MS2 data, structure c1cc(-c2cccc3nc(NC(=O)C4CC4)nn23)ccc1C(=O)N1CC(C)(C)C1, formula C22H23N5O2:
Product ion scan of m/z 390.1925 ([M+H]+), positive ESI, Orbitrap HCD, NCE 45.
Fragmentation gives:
masses = np.array([209.082, 237.077, 266.104, 287.093, 305.104, 316.120, 322.166, 323.114, 334.130, 372.182, 390.193])
heights = np.array([2, 11, 10, 9, 32, 8, 100, 14, 3, 31, 16])
ann = ["C12H9N4+", "C13H9N4O+", "C14H12N5O+", "C17H11N4O+", "C17H13N4O2+", "C18H14N5O+", "C18H20N5O+", "", "C18H16N5O2+", "C22H22N5O+", "C22H24N5O2+"]
